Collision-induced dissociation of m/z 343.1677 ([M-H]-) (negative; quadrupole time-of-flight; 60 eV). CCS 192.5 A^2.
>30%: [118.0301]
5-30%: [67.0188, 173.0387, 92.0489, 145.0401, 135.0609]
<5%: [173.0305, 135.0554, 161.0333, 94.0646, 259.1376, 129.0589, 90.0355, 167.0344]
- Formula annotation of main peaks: 145.0401 C8H5N2O-; 135.0554 C7H7N2O-; 118.0301 C7H4NO-; 94.0646 C6H8N-; 67.0188 C4H3O-
- Formula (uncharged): C19H24N2O4
- Best-matching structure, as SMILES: CCC(CC)(CNC(=O)c1cccc(NC(=O)c2ccco2)c1)OC
